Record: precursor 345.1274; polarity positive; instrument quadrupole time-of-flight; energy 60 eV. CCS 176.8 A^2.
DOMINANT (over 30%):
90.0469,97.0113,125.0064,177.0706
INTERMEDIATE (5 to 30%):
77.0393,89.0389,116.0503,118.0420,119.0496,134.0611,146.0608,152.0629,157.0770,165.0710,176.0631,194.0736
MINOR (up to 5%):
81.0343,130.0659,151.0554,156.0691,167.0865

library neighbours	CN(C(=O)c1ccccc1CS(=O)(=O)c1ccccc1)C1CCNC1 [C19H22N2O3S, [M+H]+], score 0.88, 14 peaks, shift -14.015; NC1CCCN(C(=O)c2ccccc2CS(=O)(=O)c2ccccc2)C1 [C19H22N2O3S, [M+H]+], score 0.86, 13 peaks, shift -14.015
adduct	[M+H]+
candidate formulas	C18H18ClFN4 (-0.8 ppm), C18H20N2O3S (+1.9 ppm), C14H24F3O2PS (+4.2 ppm), C14H20N2O8 (-5.4 ppm), C14H16N8OS (+9.7 ppm); 81 CHNOPSFCl formulas within 10 ppm
formula	C18H20N2O3S
smiles	NC1CCN(C(=O)c2ccccc2CS(=O)(=O)c2ccccc2)C1
